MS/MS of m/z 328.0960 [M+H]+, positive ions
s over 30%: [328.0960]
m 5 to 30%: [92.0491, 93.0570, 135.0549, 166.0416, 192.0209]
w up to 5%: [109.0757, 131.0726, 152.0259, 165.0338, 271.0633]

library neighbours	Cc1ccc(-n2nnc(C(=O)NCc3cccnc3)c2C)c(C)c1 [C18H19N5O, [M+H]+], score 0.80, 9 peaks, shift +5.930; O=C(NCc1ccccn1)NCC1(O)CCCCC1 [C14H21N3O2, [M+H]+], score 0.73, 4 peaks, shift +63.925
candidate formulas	C16H14ClN5O (+0.1 ppm), C10H19Cl2F4N3 (-1.5 ppm), C13H20ClF2NO2S (+4.9 ppm); 34 CHNOPSFCl formulas within 5 ppm
formula	C16H14ClN5O
fragments	135.0549 C7H7N2O+; 93.0570 C6H7N+; 92.0491 C6H6N+
smiles	n1(-c2cccc(Cl)c2)nnc(C(=O)NCc2cccnc2)c1C
instrument	Orbitrap ID-X
collision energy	NCE 20
